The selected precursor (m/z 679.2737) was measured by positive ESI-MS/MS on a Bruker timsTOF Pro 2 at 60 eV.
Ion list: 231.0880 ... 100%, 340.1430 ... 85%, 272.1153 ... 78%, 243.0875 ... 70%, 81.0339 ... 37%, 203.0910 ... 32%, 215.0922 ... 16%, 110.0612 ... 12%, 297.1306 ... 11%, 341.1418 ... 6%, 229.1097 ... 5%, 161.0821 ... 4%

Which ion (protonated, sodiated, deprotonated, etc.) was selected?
[2M+H]+
Best-fit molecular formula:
C17H17N5O3
Inferred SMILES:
Cc1n[nH]c2ncc(NC(=O)C3CC(=O)N(Cc4ccco4)C3)cc12
Identify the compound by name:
1-[(furan-2-yl)methyl]-N-{3-methyl-1H-pyrazolo[3,4-b]pyridin-5-yl}-5-oxopyrrolidine-3-carboxamide
